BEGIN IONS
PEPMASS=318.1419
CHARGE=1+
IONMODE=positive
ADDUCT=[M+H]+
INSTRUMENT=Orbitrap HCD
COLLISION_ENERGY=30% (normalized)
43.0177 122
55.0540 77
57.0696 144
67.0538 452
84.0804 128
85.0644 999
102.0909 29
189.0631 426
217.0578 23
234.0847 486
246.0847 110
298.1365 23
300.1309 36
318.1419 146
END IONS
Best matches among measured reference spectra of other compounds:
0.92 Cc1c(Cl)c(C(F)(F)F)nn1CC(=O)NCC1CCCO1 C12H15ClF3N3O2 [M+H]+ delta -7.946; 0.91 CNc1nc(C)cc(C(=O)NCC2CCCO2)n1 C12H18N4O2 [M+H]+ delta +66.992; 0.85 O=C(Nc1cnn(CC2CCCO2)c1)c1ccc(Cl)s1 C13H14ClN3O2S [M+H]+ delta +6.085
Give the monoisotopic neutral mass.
317.1351
Formulas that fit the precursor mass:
C19H21ClFN (-0.1 ppm), C14H18F3N3O2 (-1.5 ppm), C11H25ClFN3O2S (+2.0 ppm), C7H15F4N9O (+3.3 ppm); 19 CHNOPSFCl formulas within 5 ppm
Candidate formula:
C14H18F3N3O2
Report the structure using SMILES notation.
O=C(Cn1nc(C(F)(F)F)cc1C1CC1)NCC1CCCO1
Which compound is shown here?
2-[5-cyclopropyl-3-(trifluoromethyl)-1H-pyrazol-1-yl]-N-(tetrahydro-2-furanylmethyl)acetamide
